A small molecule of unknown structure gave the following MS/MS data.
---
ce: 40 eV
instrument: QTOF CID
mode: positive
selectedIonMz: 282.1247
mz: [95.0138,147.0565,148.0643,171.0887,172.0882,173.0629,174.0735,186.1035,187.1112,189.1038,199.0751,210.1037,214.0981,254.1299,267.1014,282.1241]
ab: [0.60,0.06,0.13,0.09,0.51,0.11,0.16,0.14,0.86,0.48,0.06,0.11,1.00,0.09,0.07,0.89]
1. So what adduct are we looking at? [M+H]+
2. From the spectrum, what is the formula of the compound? C16H15N3O2
3. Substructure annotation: amide, benzene ring, furan, imidazole
4. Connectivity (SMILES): Cn1c(C2CC2)nc2cc(NC(=O)c3ccoc3)ccc21
